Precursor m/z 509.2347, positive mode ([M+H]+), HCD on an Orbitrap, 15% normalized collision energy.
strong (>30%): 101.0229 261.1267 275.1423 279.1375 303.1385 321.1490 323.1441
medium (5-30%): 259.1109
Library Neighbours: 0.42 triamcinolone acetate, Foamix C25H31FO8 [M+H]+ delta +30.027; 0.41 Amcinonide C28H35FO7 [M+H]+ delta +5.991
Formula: C27H34F2O7
Fragments: 101.0229 C4H5O3+
Rdbe: 10
Smiles: CCCC(=O)OC1(C(=O)COC(C)=O)CCC2C3CC(F)C4=CC(=O)C=CC4(C)C3(F)C(O)CC21C
Name: difluprednate
